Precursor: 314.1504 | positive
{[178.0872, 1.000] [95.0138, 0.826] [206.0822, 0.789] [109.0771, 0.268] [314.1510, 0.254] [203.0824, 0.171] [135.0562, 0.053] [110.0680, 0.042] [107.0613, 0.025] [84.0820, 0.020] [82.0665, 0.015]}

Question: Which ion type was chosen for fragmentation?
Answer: [M+H]+
Question: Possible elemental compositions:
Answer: C17H19N3O3 (+1.5 ppm), C14H20FN3O4 (-2.1 ppm), C14H23ClF3NO (+3.5 ppm), C9H23N5O5S (+3.6 ppm), C11H21F2N3O5 (-5.8 ppm); 34 CHNOPSFCl formulas within 10 ppm
Question: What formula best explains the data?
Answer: C17H19N3O3
Question: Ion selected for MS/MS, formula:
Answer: C17H20N3O3+
Question: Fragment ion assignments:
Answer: 206.0822 C11H12NO3+, 178.0872 C10H12NO2+, 95.0138 C5H3O2+
Question: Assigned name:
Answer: 1-(furan-2-carbonyl)-N-(2-methylpyridin-3-yl)piperidine-2-carboxamide
Question: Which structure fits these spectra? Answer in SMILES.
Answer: Cc1ncccc1NC(=O)C1CCCCN1C(=O)c1ccco1
Question: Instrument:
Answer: Bruker timsTOF Pro 2
Question: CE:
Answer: stepped 20/40/60 eV
Question: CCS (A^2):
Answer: 175.3
